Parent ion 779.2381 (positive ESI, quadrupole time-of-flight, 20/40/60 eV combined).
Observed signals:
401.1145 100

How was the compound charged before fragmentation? [2M+Na]+
Monoisotopic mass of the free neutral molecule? 378.1249
Molecular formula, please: C18H22N2O5S
